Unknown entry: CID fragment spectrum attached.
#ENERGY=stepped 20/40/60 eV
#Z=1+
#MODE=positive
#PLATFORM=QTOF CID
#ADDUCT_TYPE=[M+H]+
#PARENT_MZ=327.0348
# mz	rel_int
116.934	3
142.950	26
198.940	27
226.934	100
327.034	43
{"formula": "C13H15BrN2O3", "groups": "amide, primary amine, benzene ring, pyrrolidine, aryl bromide", "smiles": "NCC1CCN(C(=O)c2cc(Br)c3c(c2)OCO3)C1"}
